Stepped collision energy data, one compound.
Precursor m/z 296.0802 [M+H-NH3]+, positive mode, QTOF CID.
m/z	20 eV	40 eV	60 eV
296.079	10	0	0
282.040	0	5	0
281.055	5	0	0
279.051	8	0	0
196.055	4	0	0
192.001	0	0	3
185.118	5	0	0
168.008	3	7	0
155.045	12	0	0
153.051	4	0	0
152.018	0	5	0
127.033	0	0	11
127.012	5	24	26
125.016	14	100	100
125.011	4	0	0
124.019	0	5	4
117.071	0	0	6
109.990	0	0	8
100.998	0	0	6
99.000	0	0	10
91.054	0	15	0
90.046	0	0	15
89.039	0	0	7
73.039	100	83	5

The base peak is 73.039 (C2H5N2O+) when the collision energy is low and 125.016 (C7H6Cl+) when it is high.
fragments: 155.045 C6H7N2O3+, 127.033 C7H8Cl+, 125.016 C7H6Cl+, 91.054 C7H7+, 90.046 C7H6+, 73.039 C2H5N2O+
formula: C13H17ClN4O3
smiles: CC(Cc1ccc(Cl)cc1)NC(=O)NC(C(N)=O)C(N)=O
